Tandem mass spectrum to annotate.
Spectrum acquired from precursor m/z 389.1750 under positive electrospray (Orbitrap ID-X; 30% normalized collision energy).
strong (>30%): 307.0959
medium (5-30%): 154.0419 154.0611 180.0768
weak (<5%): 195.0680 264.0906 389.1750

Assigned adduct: [M+H]+. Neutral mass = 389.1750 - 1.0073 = 388.1677 Da.
Taking C20H25ClN4O2 from the 53 candidates at 5 ppm (+2.9 ppm error, RDBE 10).
Which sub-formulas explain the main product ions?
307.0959 C14H16ClN4O2+, loss of C6H10
180.0768 C8H10N3O2+, loss of C12H16ClN
154.0611 C6H8N3O2+, loss of C14H18ClN
154.0419 C8H9ClN+, loss of C12H17N3O2
The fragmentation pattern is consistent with n1(C2CCCCC2)c(=O)cc(N2CCN(c3cccc(Cl)c3)CC2)[nH]c1=O, formula C20H25ClN4O2.
